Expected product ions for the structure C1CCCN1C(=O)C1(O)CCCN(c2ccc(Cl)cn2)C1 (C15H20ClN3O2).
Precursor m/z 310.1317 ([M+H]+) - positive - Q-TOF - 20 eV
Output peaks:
98.0609:5[C5H8NO+] 211.0641:84[C10H12ClN2O+] 221.0487:5[C11H10ClN2O+] 239.0592:55[C11H12ClN2O2+] 292.1216:3[C15H19ClN3O+] 310.1322:100[C15H21ClN3O2+]
Ion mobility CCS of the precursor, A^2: 169.0
